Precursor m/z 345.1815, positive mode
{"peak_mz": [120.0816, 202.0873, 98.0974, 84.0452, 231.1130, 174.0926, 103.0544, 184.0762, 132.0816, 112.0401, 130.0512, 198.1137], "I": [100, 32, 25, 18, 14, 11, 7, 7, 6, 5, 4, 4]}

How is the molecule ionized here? [M+H]+. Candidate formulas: C19H24N2O4 (+1.8 ppm), C16H31ClF2OS (-2.9 ppm), C12H29FN4O2S2 (+7.6 ppm); 52 CHNOPSFCl formulas within 10 ppm. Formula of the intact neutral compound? C19H24N2O4. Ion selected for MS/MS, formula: C19H25N2O4+. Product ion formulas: 202.0873 C12H12NO2+, 120.0816 C8H10N+, 98.0974 C6H12N+. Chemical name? (2S)-2-[(1-cyclopentyl-5-oxopyrrolidin-3-yl)formamido]-3-phenylpropanoic acid. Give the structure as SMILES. O=C(NC(Cc1ccccc1)C(=O)O)C1CC(=O)N(C2CCCC2)C1. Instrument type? Bruker timsTOF Pro 2. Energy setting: 40 eV. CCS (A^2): 184.3.
